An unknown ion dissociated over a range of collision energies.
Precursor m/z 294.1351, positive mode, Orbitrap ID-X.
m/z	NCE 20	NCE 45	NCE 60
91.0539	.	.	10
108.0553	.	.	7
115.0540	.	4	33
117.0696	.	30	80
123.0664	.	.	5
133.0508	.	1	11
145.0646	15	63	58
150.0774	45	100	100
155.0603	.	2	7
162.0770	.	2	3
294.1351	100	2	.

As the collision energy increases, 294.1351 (C16H16N5O+) gives way to 150.0774 (C6H8N5+) as the dominant ion.
Adduct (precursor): [M+H-H2O]+. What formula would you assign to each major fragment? 150.0774 C6H8N5+; 145.0646 C10H9O+; 133.0508 C6H5N4+; 117.0696 C9H9+; 115.0540 C9H7+; 91.0539 C7H7+. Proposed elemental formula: C16H17N5O2. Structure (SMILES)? c12ccccc1OCCC2(O)CNc1ncnc2c1ncn2C.
